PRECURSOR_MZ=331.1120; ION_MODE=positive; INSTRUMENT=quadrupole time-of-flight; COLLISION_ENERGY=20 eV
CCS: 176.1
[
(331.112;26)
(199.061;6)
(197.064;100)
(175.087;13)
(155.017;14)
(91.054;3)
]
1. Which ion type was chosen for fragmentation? [M+H]+
2. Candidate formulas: C8H20FN6O3PS (+2.4 ppm), C17H18N2O3S (+2.8 ppm), C14H22N2O3S2 (-7.5 ppm), C17H21ClF2S (+8.1 ppm), C10H23N2O6PS (+9.9 ppm); 74 CHNOPSFCl formulas within 10 ppm
3. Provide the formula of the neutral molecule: C17H18N2O3S
4. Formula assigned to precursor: C17H19N2O3S+
5. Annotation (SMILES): Cc1ccc(S(=O)(=O)CCCn2ccc(C)c(C#N)c2=O)cc1
6. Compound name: 4-methyl-1-[3-(4-methylbenzenesulfonyl)propyl]-2-oxo-1,2-dihydropyridine-3-carbonitrile
